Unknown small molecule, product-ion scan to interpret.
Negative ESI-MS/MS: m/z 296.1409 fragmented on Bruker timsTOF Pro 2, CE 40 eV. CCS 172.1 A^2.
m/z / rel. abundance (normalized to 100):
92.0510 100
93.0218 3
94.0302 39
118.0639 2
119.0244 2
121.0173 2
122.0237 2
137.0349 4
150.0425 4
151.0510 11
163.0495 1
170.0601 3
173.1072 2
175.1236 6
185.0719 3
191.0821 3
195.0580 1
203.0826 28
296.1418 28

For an [M-H]- ion, the uncharged species has mass 296.1409 + 1.0073 = 297.1482 Da.
Candidate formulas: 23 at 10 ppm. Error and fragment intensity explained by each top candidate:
C17H19N3O2 +1.5 ppm, 99%
C12H20ClN7 +4.4 ppm, 97%
C10H16FN9O +6.7 ppm, 98%
Chosen: C17H19N3O2. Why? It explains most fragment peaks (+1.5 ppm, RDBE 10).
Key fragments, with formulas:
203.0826 C11H11N2O2-, loss of C6H7N
175.1236 C11H15N2-, loss of C6H3NO2
151.0510 C7H7N2O2-, loss of C10H11N
94.0302 C5H4NO-, loss of C12H14N2O
92.0510 C6H6N-, loss of C11H12N2O2
Fragments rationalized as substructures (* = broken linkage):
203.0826 *C1CCCN(C(=O)c2cccnc2O)C1
175.1236 *N1CCCC(Nc2ccccc2)C1
94.0302 *c1cccnc1O
92.0510 *Nc1ccccc1
The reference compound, O=C(c1cccnc1O)N1CCCC(Nc2ccccc2)C1, has the formula C17H19N3O2.
